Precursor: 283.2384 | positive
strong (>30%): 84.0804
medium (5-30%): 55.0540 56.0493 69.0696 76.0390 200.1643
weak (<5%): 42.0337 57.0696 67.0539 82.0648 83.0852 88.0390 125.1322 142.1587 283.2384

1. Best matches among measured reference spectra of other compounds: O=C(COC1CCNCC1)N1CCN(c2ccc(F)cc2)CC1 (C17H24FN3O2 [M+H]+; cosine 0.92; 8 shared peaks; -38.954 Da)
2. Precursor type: [M+H]+
3. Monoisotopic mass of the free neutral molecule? 282.2307
4. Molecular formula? C16H30N2O2
5. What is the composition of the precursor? C16H31N2O2+
6. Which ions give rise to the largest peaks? 200.1643 C11H22NO2+; 88.0390 C3H6NO2+; 84.0804 C5H10N+; 69.0696 C5H9+; 56.0493 C3H6N+; 55.0540 C4H7+; 42.0337 C2H4N+
7. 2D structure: C1CC(C)(C)CN(C(=O)COC2CCNCC2)C1(C)C
8. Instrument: Orbitrap ID-X
9. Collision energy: NCE 45
